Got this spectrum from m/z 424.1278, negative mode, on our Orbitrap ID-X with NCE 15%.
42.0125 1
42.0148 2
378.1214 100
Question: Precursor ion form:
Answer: [M+HCOO]-
Question: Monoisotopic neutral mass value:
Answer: 379.1299
Question: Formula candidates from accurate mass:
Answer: C18H22ClN3O4 (-0.8 ppm), C10H22N9O3PS (-2.1 ppm), C12H26FNO9S (-4.3 ppm); 55 CHNOPSFCl formulas within 5 ppm
Question: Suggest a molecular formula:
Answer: C18H22ClN3O4
Question: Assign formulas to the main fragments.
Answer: 378.1214 C18H21ClN3O4-
Question: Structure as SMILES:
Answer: COc1cc(CNC(=O)c2n[nH]c3c2CC(C)OC3C)cc(Cl)c1OC
